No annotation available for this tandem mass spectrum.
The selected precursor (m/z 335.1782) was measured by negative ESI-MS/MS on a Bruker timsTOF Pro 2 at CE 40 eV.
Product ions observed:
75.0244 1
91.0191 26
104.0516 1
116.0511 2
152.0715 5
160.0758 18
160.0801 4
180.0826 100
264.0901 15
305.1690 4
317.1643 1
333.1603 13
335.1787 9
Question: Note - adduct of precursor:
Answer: [M-H]-
Question: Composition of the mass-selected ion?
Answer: C18H24FN2O3-
Question: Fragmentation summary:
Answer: 305.1690 C17H22FN2O2-; 180.0826 C10H11FNO-
Question: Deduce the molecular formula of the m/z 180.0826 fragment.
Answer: C10H11FNO-
Question: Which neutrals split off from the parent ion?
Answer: CH2O (formaldehyde) to 305.1690
Question: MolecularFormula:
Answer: C18H25FN2O3
Question: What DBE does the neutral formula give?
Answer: 7
Question: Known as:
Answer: N-(1-cyclopentyl-2-hydroxyethyl)-3-fluoro-4-(morpholin-4-yl)benzamide
Question: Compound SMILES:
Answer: O=C(NC(CO)C1CCCC1)c1ccc(N2CCOCC2)c(F)c1
